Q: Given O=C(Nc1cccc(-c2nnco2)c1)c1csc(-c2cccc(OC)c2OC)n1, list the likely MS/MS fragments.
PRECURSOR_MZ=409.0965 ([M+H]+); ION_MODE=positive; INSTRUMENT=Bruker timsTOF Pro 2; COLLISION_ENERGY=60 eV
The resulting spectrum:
>30%	165.0013 205.0197
5-30%	77.0386 [C6H5+] 95.0500 [C6H7O+] 121.0657 [C8H9O+] 123.0448 [C7H7O2+] 134.0366 148.0398 149.0301 149.0604 151.9936 161.0475 163.0634 167.0167 176.0713 177.0248 178.0090 220.0434 [C11H10NO2S+] 233.0132 248.0380 [C12H10NO3S+]
Ion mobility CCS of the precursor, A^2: 199.2
